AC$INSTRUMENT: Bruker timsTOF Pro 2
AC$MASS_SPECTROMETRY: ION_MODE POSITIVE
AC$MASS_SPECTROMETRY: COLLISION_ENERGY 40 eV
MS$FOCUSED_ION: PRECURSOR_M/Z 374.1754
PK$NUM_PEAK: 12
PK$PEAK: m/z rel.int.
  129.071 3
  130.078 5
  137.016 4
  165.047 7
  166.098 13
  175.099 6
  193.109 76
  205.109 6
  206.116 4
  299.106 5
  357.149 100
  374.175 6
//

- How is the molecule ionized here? [M+H]+
- Determine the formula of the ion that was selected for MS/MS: C19H25ClN5O+
- Top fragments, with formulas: 357.149 C19H22ClN4O+; 193.109 C9H13N4O+; 165.047 C10H10Cl+
- What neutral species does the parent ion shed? H3N (ammonia) to 357.149
- Assigned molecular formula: C19H24ClN5O
- Any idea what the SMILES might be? NCC1CC(O)CN1c1cc(NCC2(c3cccc(Cl)c3)CC2)ncn1
